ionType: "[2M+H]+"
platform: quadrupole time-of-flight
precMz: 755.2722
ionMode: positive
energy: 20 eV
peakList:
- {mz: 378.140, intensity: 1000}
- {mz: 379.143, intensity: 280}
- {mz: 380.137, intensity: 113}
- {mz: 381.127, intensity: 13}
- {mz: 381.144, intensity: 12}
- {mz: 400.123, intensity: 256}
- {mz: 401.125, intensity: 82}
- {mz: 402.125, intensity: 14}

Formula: C17H20FN5O2S
Rdbe: 10
